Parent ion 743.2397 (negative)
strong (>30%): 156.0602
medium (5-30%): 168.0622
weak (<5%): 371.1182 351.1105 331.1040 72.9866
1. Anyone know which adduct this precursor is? [2M-H]-
2. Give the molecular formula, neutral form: C16H19F3N4OS
3. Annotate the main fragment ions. 168.0622 C9H8F2N-, 156.0602 C6H10N3S-
4. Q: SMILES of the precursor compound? c1ccccc1CC(NC(=O)Nc1nnc(C(C)(C)C)s1)C(F)(F)F
5. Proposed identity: 3-(5-tert-butyl-1,3,4-thiadiazol-2-yl)-1-(1,1,1-trifluoro-3-phenylpropan-2-yl)urea
6. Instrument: Bruker timsTOF Pro 2
7. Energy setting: 60 eV
8. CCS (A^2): 259.3
